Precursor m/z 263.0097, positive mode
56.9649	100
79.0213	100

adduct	[M+Na]+
candidate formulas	C9H8N2O4S (0.0 ppm), C12H5ClN4 (+0.9 ppm), C7H2F2N6O2 (-1.0 ppm), C7H10FO6P (+2.4 ppm), C9H6ClFN4O (-3.9 ppm); 13 CHNOPSFCl formulas within 5 ppm
formula	C9H8N2O4S
precursor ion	C9H8N2NaO4S+
rdbe	7
name	3-methanesulfonylimidazo[1,5-a]pyridine-1-carboxylic acid
smiles	CS(=O)(=O)c1nc(C(=O)O)c2ccccn12
instrument	Orbitrap ID-X
collision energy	NCE 60
